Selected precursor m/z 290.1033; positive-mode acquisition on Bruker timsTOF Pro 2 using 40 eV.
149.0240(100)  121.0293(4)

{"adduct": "[M+H]+", "neutral_mass": "289.0950", "candidate_formulas": "C12H16FNO6 (-0.5 ppm), C7H17ClFN5O4 (+2.5 ppm), C10H16ClF4N3 (-3.0 ppm), C15H15NO5 (+3.5 ppm); 33 CHNOPSFCl formulas within 10 ppm", "formula": "C15H15NO5", "fragments": "149.0240 C8H5O3+, 121.0293 C7H5O2+", "smiles": "O=C(O)C1CC2CCC1N2C(=O)c1cccc2c1OCO2"}
